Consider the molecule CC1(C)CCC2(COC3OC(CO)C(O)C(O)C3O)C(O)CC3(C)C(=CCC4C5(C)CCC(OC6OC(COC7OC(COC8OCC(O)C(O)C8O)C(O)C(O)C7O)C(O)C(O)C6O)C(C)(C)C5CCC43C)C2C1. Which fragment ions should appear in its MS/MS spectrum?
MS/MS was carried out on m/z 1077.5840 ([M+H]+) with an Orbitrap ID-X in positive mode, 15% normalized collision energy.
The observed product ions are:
mass | I
163.0601 | 30
259.0822 | 28
295.1029 | 81
325.1135 | 100
405.3513 | 30
423.3637 | 83
441.3701 | 28
